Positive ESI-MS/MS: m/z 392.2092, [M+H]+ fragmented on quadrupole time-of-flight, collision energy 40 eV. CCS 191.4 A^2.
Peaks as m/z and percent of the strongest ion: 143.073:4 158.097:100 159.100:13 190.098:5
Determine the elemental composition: C22H25N5O2
Sum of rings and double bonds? 13
Report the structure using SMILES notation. C(C)(C(=O)N1CCN(c2ncccc2C(N)=O)CC1)c1cn(C)c2ccccc12
